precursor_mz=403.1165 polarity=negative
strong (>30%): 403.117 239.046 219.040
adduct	[M-H]-
neutral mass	404.1231
formula	C18H18F2N6OS
fragments	239.046 C11H9F2N2S-
smiles	Cc1nc(NC(=O)NCc2nnc3n2CCC3)sc1Cc1ccc(F)cc1F
instrument	Bruker timsTOF Pro 2
collision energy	20 eV
ccs	199.3
